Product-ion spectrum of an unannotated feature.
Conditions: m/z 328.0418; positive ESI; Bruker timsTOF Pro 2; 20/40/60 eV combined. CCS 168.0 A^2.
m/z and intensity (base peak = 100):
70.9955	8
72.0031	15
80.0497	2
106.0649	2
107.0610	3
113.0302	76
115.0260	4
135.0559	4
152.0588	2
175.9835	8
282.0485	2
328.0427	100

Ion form [M+H]+; neutral M computed as 328.0418 - 1.0073 = 327.0345.
Even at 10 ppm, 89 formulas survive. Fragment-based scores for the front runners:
C12H13N3O4S2 -0.7 ppm, 100%
C10H7F2N7O2S -1.5 ppm, 100%
C9H11F2N3O6S +2.6 ppm, 100%
Coverage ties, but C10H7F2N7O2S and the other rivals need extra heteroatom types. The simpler C12H13N3O4S2 is right (-0.7 ppm; RDBE 8).
How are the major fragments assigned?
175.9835 C5H6NO2S2+, loss of C7H8N2O2
135.0559 C7H7N2O+, loss of C5H7NO3S2
113.0302 C5H7NS+, loss of C7H7N2O4S
107.0610 C6H7N2+, loss of C6H7NO4S2
Substructures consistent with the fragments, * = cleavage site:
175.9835 *S(=O)(=O)c1sc(C)nc1C
135.0559 *Nc1cccc([N+](*)=O)c1C
113.0302 *c1sc(C)nc1C
What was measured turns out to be Cc1nc(C)c(S(=O)(=O)Nc2cccc([N+](=O)[O-])c2C)s1, i.e. C12H13N3O4S2.
